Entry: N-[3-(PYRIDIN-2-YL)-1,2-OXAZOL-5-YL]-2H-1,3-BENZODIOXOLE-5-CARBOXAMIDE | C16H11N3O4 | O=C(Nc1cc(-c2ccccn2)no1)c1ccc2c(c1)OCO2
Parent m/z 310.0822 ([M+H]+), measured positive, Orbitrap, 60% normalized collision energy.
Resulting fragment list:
HIGH (over 30%): 149.023 [C8H5O3+]
MID (5 to 30%): 65.038 [C5H5+] 121.028 [C7H5O2+] 139.039
LOW (up to 5%): 96.044 109.028 [C6H5O2+]
